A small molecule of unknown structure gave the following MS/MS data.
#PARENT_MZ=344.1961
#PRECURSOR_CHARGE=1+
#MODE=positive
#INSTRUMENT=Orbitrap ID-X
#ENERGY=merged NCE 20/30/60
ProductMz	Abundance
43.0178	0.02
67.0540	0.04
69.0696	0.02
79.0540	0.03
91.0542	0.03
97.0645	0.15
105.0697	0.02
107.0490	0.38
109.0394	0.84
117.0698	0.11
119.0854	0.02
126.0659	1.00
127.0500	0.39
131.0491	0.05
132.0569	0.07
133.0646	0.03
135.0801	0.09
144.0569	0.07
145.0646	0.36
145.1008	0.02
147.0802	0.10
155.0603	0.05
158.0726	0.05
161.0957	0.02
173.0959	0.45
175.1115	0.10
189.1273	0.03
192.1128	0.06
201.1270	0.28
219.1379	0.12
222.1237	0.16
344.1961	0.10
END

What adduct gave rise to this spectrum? [M+H]+. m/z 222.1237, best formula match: C11H16N3O2+. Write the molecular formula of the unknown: C19H25N3O3. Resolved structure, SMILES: CCOc1ccc(C2(CNC(=O)c3ccn(C)n3)CCOCC2)cc1.
